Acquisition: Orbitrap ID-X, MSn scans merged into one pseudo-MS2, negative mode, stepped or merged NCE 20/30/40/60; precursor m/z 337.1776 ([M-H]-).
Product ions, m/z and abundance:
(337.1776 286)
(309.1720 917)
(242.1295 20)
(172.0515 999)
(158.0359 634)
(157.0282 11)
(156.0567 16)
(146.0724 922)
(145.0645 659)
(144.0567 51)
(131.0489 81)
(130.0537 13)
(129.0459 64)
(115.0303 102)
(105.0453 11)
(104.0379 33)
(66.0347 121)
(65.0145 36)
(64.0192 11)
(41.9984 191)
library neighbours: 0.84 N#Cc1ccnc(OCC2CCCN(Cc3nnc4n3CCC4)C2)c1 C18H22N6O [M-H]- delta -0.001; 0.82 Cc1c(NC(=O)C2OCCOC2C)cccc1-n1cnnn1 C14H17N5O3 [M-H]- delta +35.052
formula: C18H22N6O
smiles: Cc1nnnn1-c1cccc(NC(=O)C(CC(C)C)n2cccc2)c1
